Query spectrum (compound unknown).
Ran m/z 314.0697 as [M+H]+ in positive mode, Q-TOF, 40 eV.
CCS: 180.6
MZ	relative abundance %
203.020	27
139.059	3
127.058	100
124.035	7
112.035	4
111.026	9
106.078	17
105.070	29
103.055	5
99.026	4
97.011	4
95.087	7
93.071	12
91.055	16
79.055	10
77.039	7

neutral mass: 313.0618
precursor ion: C11H18F2NO3S2+
formula: C11H17F2NO3S2
rdbe: 3
groups: alcohol, sulfonamide, thiophene
smiles: CC(C)(C)c1ccc(S(=O)(=O)NCC(F)(F)CO)s1
name: 5-tert-butyl-N-(2,2-difluoro-3-hydroxypropyl)thiophene-2-sulfonamide
